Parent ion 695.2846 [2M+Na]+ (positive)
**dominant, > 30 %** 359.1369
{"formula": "C20H20N2O3", "precursor_ion": "C40H40N4NaO6+", "instrument": "Bruker timsTOF Pro 2", "collision_energy": "stepped 20/40/60 eV", "ccs": "266.1"}
